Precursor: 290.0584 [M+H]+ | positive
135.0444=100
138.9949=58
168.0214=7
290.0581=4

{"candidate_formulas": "C16H7F4N (-1.2 ppm), C15H12ClNO3 (+1.9 ppm), C14H12NO4P (+2.5 ppm), C6H17ClN5O2PS (-6.2 ppm), C14H9F2N3S (+9.0 ppm); 50 CHNOPSFCl formulas within 10 ppm", "formula": "C15H12ClNO3", "fragments": "168.0214 C8H7ClNO+; 138.9949 C7H4ClO+; 135.0444 C8H7O2+", "smiles": "O=C(NCc1cccc2c1OCO2)c1ccccc1Cl", "instrument": "Bruker timsTOF Pro 2", "collision_energy": "20 eV"}
